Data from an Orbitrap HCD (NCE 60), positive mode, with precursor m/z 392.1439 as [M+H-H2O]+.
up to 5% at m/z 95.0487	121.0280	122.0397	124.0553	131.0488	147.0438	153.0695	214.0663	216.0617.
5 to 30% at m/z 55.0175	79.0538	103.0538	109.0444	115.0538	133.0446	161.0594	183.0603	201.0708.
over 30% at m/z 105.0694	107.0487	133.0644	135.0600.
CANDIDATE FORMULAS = C16H29Cl2N5OS (+0.5 ppm), C12H28ClN3O10 (+2.1 ppm), C14H28ClN7OS2 (-3.3 ppm), C24H21F2NO3 (-4.3 ppm); 74 CHNOPSFCl formulas within 5 ppm
FORMULA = C24H21F2NO3
FRAGMENTS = 201.0708 C13H10FO+, 135.0600 C9H8F+, 133.0644 C9H9O+, 133.0446 C9H6F+, 115.0538 C9H7+, 107.0487 C7H7O+, 105.0694 C8H9+, 79.0538 C6H7+
CLASS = Lactams / Beta lactams
SMILES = O=C1C(CCC(O)c2ccc(F)cc2)C(c2ccc(O)cc2)N1c1ccc(F)cc1
NAME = Ezetimibe
